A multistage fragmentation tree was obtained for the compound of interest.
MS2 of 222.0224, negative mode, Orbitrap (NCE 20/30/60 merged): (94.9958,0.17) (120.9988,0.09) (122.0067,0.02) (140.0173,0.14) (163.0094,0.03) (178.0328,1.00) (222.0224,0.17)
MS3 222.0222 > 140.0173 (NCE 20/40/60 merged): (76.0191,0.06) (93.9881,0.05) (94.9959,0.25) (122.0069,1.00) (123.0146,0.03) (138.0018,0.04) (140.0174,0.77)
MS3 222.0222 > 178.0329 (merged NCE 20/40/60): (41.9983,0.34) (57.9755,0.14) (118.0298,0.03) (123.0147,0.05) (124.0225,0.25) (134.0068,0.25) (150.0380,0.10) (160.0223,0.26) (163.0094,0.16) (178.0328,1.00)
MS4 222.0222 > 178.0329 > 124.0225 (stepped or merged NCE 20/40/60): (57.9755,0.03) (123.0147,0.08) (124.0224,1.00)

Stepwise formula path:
C10H8NO3S- -(C4H2O2)-> C6H6NOS-
C10H8NO3S- -(CO2)-> C9H8NOS- -(C3H2O)-> C6H6NS-
{"adduct": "[M-H]-", "formula": "C10H9NO3S", "smiles": "CC1Sc2ccc(C(=O)O)cc2NC1=O"}
